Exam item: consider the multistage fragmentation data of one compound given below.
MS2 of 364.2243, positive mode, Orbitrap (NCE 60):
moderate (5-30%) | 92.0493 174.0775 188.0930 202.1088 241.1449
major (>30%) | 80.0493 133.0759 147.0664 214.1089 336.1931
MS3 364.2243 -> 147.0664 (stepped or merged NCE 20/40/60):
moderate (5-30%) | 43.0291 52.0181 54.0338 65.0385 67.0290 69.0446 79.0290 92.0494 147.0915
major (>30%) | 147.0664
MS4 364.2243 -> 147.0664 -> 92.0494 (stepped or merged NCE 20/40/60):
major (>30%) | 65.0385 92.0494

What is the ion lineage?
C20H26N7+ -(C13H19N3)-> C7H7N4+ -(CHN3)-> C6H6N+
Adduct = [M+H]+
Formula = C20H25N7
Smiles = c1(CN2CCCN(c3ccc4nnc(C5CCC5)n4n3)CC2)ccncc1
